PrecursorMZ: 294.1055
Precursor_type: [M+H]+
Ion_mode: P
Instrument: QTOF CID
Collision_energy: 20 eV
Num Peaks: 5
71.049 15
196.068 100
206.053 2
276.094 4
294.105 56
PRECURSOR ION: C14H14F2N3O2+
NEUTRAL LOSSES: H2O (water) to 276.094
FORMULA: C14H13F2N3O2
RDBE: 9
SMILES: O=C(Nc1cc(-c2c(F)cccc2F)[nH]n1)C1CCCO1
